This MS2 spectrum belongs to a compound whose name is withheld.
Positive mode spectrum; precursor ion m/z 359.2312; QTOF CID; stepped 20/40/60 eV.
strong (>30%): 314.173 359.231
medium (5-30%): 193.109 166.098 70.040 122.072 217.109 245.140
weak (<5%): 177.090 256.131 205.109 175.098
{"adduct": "[M+H]+", "formula": "C17H26N8O", "smiles": "CN(C)CC1CC(O)CN1c1cc(NCC2(n3nccn3)CC2)ncn1"}
